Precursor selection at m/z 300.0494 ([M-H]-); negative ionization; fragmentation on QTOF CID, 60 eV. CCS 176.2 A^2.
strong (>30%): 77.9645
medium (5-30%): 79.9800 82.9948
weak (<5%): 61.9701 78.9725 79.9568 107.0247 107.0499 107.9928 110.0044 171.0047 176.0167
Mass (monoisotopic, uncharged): 301.0555
What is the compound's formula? C11H15N3O3S2
MS2 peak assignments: 82.9948 C4H3S-, 79.9800 H2NO2S-, 77.9645 NO2S-
Top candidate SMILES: o1nc(C)c(CNCc2ccsc2S(N)(=O)=O)c1C
